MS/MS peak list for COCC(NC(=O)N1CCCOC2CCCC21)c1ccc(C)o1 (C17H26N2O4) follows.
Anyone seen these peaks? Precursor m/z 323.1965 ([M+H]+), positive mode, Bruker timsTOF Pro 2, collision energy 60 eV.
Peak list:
Large at m/z 77.039 [C6H5+]	79.055 [C6H7+]	81.070 [C6H9+]	84.045 [C4H6NO+]	85.065 [C5H9O+]	95.050 [C6H7O+]	109.064 [C7H9O+]	111.081 [C7H11O+].
CCS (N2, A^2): 175.1
